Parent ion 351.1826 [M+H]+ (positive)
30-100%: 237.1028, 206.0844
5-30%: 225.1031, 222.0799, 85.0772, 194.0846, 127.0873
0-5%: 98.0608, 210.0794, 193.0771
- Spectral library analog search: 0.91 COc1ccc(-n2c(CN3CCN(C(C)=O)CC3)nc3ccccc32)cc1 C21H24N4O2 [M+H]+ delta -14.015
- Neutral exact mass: 350.1743
- Formula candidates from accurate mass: C12H24ClFN8O (+2.2 ppm), C19H27ClN2O2 (-2.2 ppm), C20H22N4O2 (+3.0 ppm), C25H22N2 (-8.5 ppm); 45 CHNOPSFCl formulas within 10 ppm
- Candidate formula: C20H22N4O2
- Lost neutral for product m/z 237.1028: C5H10N2O
- Identify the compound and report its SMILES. COc1ccc(-n2c(CN3CCNC(=O)CC3)nc3ccccc32)cc1
- Instrument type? Bruker timsTOF Pro 2
- CE: 40 eV
